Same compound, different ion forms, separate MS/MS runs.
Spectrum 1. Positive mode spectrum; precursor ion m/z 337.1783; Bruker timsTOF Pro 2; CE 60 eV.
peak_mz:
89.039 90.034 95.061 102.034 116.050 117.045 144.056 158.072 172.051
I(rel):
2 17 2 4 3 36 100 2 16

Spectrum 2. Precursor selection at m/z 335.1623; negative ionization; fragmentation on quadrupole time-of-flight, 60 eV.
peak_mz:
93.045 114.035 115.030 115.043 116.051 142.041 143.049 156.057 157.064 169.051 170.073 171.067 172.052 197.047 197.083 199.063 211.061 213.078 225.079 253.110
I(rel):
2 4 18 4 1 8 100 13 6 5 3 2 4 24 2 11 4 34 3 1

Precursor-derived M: 336.1710 from 337.1783 as [M+H]+, 336.1696 from 335.1623 as [M-H]-.
What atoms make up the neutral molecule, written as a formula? C18H20N6O
For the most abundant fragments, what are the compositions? from the [M-H]- precursor, 213.078 C11H9N4O-; 199.063 C10H7N4O-; 197.047 C10H5N4O-; 156.057 C9H6N3-; 143.049 C10H7O-
SMILES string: Cn1nccc1C1CCCN(C(=O)c2cccc(-c3ncn[nH]3)c2)C1
